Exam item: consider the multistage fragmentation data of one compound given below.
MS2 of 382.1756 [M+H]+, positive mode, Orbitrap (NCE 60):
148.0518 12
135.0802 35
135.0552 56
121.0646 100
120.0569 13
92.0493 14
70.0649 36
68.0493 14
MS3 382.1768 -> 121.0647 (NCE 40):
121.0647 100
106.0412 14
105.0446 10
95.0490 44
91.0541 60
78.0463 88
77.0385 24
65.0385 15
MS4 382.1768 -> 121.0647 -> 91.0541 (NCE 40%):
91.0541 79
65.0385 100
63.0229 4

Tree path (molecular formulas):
C21H24N3O4+ -(C13H15N3O3)-> C8H9O+ -(CH2O)-> C7H7+
formula	C21H23N3O4
smiles	COc1ccc(C2C(C(=O)NCc3ccncc3)OCC(=O)N2C2CC2)cc1
